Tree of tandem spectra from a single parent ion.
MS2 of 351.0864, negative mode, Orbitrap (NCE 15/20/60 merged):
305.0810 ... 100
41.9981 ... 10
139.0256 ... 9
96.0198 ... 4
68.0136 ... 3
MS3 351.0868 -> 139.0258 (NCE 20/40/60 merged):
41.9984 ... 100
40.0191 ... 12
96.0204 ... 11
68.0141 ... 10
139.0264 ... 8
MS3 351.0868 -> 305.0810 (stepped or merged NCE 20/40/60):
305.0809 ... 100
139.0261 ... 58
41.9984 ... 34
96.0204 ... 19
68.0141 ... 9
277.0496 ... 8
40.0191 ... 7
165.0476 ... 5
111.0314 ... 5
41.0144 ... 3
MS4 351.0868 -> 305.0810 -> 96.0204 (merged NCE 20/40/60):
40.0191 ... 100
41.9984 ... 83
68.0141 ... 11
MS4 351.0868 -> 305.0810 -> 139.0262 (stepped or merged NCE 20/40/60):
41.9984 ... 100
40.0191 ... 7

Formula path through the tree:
C15H16ClN4O4- -(C11H13ClO2)-> C4H3N4O2-
C15H16ClN4O4- -(CH2O2)-> C14H14ClN4O2- -(C11H12ClNO)-> C3H2N3O-
C15H16ClN4O4- -(CH2O2)-> C14H14ClN4O2- -(C10H11Cl)-> C4H3N4O2-
Adduct: [M+HCOO]-
Formula: C14H15ClN4O2
Smiles: O=C(NCc1n[nH]c(=O)[nH]1)C1(c2cccc(Cl)c2)CCC1
